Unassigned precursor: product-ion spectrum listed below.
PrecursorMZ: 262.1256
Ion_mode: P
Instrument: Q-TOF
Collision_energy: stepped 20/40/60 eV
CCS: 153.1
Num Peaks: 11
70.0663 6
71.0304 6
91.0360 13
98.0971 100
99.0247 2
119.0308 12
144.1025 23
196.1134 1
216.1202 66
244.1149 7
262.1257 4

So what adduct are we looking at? [M+H]+. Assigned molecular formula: C12H17F2NO3. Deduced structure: CC1CCCN(C(=O)C2CC(F)(F)C2)C1C(=O)O.
